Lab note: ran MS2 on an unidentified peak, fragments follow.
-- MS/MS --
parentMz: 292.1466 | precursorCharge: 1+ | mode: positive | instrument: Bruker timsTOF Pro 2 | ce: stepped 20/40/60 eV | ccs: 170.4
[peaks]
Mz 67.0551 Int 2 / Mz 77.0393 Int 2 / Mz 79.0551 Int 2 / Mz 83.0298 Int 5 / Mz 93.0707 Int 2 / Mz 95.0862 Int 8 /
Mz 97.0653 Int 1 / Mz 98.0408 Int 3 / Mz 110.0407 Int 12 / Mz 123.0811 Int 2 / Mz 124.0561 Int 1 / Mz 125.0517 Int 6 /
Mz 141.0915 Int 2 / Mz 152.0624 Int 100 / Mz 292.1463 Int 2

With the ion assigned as [M+H]+, the free molecule has mass 292.1466 - 1.0073 = 291.1393.
At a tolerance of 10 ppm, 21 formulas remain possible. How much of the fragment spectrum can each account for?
C12H19F2N3O3 -0.4 ppm, 100%
C8H18FN9S +1.1 ppm, 100%
C15H18FN3O2 +3.5 ppm, 100%
C8H15F2N9O +8.8 ppm, 100%
Fragment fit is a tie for C15H18FN3O2 and C12H19F2N3O3. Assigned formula C15H18FN3O2 (+3.5 ppm, RDBE 8).
Annotated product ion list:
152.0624 C7H7FN3+, loss of C8H12O2
95.0862 C7H11+, loss of C8H8FN3O2
Portions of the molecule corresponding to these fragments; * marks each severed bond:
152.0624 *Nc1n[nH]c2cc(F)ccc12
Top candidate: N-(6-fluoro-1H-indazol-3-yl)-3-(oxan-4-yl)propanamide, C15H18FN3O2, SMILES O=C(CCC1CCOCC1)Nc1n[nH]c2cc(F)ccc12
